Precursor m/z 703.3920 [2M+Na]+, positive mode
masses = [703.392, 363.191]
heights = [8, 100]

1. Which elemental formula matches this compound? C18H24N6O
2. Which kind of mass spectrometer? Bruker timsTOF Pro 2
3. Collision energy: 20 eV
4. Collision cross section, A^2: 249.8
